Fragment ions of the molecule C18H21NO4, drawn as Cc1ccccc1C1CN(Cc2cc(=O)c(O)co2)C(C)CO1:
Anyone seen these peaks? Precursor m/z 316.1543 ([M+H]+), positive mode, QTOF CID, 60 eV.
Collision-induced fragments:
- 30-100%: 91.055 [C7H7+], 97.029 [C5H5O2+], 105.071 [C8H9+], 115.056 [C9H7+], 117.071 [C9H9+], 119.074 [C8H9N+], 126.032, 130.065 [C9H8N+], 134.097 [C9H12N+]
- 5-30%: 69.034 [C4H5O+], 77.039 [C6H5+], 117.057, 118.067 [C8H8N+], 119.086 [C9H11+], 125.025 [C6H5O3+], 128.061 [C10H8+], 131.075 [C9H9N+], 132.081 [C9H10N+], 133.091 [C9H11N+], 152.063
Ion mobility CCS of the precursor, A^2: 178.3
